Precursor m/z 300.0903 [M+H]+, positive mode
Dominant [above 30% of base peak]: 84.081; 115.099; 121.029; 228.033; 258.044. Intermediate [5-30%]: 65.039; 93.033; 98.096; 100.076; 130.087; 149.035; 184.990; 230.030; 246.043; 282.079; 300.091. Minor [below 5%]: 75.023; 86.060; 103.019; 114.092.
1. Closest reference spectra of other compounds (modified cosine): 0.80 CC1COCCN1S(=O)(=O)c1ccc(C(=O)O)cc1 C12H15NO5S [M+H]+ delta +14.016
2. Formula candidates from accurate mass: C13H17NO5S (+0.9 ppm), C8H12F3N5O4 (-3.7 ppm), C9H16F2N3O4P (-5.4 ppm), C9H8F3N9 (-8.2 ppm); 40 CHNOPSFCl formulas within 10 ppm
3. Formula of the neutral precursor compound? C13H17NO5S
4. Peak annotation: 228.033 C9H10NO4S+, 121.029 C7H5O2+, 115.099 C6H13NO+
5. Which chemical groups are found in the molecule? carboxylic acid, sulfonamide, benzene ring, morpholine
6. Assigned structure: CCC1CN(S(=O)(=O)c2cccc(C(=O)O)c2)CCO1
7. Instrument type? Bruker timsTOF Pro 2
8. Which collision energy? stepped 20/40/60 eV
9. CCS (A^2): 164.7
